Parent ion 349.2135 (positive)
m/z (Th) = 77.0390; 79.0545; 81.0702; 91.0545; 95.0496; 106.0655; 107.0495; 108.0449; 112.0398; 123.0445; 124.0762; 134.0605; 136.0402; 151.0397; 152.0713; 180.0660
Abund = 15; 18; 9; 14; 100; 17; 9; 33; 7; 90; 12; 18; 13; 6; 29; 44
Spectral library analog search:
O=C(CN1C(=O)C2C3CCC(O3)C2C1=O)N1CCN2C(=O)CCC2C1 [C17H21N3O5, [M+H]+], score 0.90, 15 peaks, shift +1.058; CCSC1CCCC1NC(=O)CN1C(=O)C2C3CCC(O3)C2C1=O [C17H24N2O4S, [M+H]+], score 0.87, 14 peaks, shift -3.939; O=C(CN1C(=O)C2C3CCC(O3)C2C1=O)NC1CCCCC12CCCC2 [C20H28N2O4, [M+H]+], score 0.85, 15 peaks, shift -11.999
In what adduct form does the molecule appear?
[M+H]+
Molecular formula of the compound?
C19H28N2O4
Fragment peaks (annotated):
180.0660 C9H10NO3+; 123.0445 C7H7O2+; 95.0496 C6H7O+
Neutral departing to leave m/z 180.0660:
C10H19NO
Structure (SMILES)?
O=C(CN1C(=O)C2C3CCC(O3)C2C1=O)NCC1CCCCCCC1
Known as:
N-(cyclooctylmethyl)-2-{3,5-dioxo-10-oxa-4-azatricyclo[5.2.1.0,2,6]decan-4-yl}acetamide
Instrument:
Bruker timsTOF Pro 2
CE:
60 eV
